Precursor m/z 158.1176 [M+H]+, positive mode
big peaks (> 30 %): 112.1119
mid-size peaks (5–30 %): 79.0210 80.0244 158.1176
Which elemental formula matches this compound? C8H15NO2
Major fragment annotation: 112.1119 C7H14N+
Q: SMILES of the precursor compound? CC1(C)CCCNC1C(=O)O
Which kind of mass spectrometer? Orbitrap ID-X
Collision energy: NCE 30
